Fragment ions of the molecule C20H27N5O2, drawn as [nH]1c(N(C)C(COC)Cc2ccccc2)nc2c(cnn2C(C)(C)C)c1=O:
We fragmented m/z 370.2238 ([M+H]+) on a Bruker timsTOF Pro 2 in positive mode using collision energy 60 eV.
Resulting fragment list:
[91.0553, 1.00], [93.0455, 0.03], [110.0358, 0.15], [115.0552, 0.09], [117.0708, 0.21], [122.0359, 0.05],
[123.0672, 0.05], [135.0311, 0.17], [149.0466, 0.69], [166.0732, 0.17], [176.0574, 0.03], [190.0736, 0.35]
CCS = 188.2
